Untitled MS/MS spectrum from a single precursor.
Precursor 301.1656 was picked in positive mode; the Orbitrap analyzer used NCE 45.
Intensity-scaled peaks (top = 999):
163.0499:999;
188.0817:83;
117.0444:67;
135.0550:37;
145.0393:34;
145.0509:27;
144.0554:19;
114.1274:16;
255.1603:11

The [M+H]+ assignment implies a neutral mass of 301.1656 - 1.0073 = 300.1583 Da.
Considering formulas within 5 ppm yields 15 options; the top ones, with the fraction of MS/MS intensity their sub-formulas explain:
C16H20N4O2 -1.0 ppm, 100%
C11H21ClN8 +1.8 ppm, 8%
C9H17FN10O +4.1 ppm, 16%
A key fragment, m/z 255.1603, matches C15H19N4+ derived from C16H20N4O2 and has no counterpart in C9H17FN10O.
best_formula=C16H20N4O2 ppm_error=-1.0 rdbe=9
Product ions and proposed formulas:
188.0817 C10H10N3O+, loss of C6H11NO
145.0393 C8H5N2O+, loss of C8H16N2O
135.0550 C7H7N2O+, loss of C9H14N2O
117.0444 C7H5N2+, loss of C9H16N2O2
For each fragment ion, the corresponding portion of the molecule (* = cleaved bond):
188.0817 *CCN(*)C(=O)c1cc2cnccc2[nH]1
145.0393 *C(=O)c1cc2cnccc2[nH]1
117.0444 *c1cc2cnccc2[nH]1
The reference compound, CC(C)CC1C(=O)NCCN1C(=O)c1cc2cnccc2[nH]1, has the formula C16H20N4O2.
